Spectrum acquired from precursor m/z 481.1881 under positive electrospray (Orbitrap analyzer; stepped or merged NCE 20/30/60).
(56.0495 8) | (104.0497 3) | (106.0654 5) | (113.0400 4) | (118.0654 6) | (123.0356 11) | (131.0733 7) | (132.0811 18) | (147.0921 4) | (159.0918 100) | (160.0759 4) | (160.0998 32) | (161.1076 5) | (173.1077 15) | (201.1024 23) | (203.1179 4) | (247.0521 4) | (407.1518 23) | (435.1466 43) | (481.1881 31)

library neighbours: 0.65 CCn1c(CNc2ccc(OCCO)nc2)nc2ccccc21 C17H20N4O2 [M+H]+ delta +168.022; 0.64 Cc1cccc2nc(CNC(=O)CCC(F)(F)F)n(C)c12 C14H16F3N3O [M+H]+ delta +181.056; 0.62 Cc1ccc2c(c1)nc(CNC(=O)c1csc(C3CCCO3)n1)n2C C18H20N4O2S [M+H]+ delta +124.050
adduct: [M+H]+
formula: C25H25FN4O5
fragments: 435.1466 C23H20FN4O4+; 407.1518 C22H20FN4O3+; 201.1024 C12H13N2O+; 173.1077 C11H13N2+; 160.0998 C10H12N2+; 159.0918 C10H11N2+; 132.0811 C9H10N+; 56.0495 C3H6N+
smiles: CCOC(=O)c1nn(-c2ccc(F)cc2)c(=O)cc1OCC(=O)N1CCN(c2ccccc2)CC1
